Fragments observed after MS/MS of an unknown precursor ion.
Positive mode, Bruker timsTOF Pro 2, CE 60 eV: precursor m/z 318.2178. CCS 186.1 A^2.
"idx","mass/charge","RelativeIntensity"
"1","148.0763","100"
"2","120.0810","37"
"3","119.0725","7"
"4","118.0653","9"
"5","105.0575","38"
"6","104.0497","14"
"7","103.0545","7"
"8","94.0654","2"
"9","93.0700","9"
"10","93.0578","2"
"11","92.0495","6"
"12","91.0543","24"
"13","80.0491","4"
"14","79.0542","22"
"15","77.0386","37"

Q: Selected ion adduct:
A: [M+H]+
Q: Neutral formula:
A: C18H27N3O2
Q: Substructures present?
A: amide, aniline nitrogen, benzene ring
Q: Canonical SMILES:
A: CN(C)c1ccc(C(=O)NCCNC(=O)CC2CCCC2)cc1
Q: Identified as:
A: 2-cyclopentyl-N-(2-{[4-(dimethylamino)phenyl]formamido}ethyl)acetamide
